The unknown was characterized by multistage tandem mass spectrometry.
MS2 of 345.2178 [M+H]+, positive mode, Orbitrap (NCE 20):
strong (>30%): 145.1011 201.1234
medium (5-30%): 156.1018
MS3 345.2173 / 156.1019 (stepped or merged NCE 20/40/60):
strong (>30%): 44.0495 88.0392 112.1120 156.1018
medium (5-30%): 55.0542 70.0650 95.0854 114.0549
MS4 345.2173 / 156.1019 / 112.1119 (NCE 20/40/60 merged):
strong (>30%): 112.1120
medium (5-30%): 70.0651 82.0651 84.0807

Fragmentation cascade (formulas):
C20H29N2O3+, minus C12H15NO gives C8H14NO2+, minus CO2 gives C7H14N+
FORMULA: C20H28N2O3
SMILES: CC1CC(CO)CN(C(=O)C(=O)NC2CC(C)(C)c3ccccc32)C1
